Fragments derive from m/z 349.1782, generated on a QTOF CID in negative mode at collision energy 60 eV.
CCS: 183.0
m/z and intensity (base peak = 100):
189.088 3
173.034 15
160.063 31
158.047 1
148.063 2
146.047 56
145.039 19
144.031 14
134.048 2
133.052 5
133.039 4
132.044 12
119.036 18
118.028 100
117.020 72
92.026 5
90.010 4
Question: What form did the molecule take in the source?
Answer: [M-H]-
Question: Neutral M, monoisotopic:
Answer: 350.1855
Question: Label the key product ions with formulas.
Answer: 160.063 C7H6N5-; 146.047 C6H4N5-; 117.020 C5HN4-
Question: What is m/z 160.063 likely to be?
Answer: C7H6N5-
Question: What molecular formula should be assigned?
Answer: C19H22N6O
Question: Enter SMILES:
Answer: CN(CC1(c2ccccc2)CC1)C(=O)CN(C)c1ncnc2nc[nH]c12
